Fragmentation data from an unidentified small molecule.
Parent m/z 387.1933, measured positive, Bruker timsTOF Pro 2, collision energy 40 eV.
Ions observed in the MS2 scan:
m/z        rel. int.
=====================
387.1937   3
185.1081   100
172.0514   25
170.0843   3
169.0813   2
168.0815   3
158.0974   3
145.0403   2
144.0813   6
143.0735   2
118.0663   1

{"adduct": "[M+H]+", "formula": "C22H22N6O", "smiles": "n1(-c2ccccc2)nc(C)c(CN(C)C(=O)c2ccc(-n3cncn3)cc2)c1C", "name": "N-[(3,5-dimethyl-1-phenyl-1H-pyrazol-4-yl)methyl]-N-methyl-4-(1H-1,2,4-triazol-1-yl)benzamide"}
